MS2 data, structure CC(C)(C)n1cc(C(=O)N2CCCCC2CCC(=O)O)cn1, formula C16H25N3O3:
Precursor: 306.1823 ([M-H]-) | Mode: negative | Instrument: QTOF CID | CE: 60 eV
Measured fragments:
Intense (>30%): 67.0292 [C3H3N2-], 94.0175 [C4H2N2O-], 121.0412 [C6H5N2O-], 123.0929 [C7H11N2-], 204.1147 [C11H14N3O-], 206.1287 [C11H16N3O-]
Moderate (5-30%): 65.9988, 80.0499 [C5H6N-], 93.0097 [C4HN2O-], 94.0299 [C5H4NO-], 96.0821 [C6H10N-], 107.0603 [C6H7N2-], 135.0545, 156.1019 [C8H14NO2-], 176.0830 [C9H10N3O-], 178.0998 [C9H12N3O-], 179.1225, 188.1205 [C11H14N3-]
Faint (<5%): 110.0984 [C7H12N-], 123.0545
CCS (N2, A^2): 254.5
